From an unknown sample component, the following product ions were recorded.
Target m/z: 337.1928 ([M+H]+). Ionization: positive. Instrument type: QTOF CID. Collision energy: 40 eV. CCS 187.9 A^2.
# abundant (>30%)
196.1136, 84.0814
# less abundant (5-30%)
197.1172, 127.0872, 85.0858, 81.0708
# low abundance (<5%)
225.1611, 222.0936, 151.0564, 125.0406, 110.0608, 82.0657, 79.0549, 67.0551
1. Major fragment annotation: 196.1136 C11H15FNO+, 127.0872 C6H11N2O+, 84.0814 C5H10N+
2. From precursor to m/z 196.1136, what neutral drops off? C7H11NO2
3. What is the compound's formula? C18H25FN2O3
4. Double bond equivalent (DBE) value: 7
5. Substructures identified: alcohol, urea, benzene ring, pyrrolidine, aryl fluoride
6. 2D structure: O=C(NC1CCC(O)CC1)N1CCCC1COc1ccc(F)cc1
